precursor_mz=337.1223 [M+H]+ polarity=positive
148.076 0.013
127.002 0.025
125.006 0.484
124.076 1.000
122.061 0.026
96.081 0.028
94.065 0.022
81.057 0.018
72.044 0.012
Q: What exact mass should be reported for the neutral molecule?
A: 336.1144
Q: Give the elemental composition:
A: C16H20N2O4S
Q: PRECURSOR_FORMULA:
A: C16H21N2O4S+
Q: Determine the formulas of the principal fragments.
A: 124.076 C7H10NO+
Q: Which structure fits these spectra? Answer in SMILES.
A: CN(C)S(=O)(=O)c1ccc(CN2CCOc3ccccc3C2)o1
Q: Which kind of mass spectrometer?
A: Bruker timsTOF Pro 2
Q: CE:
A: 40 eV
Q: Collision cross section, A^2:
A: 177.2
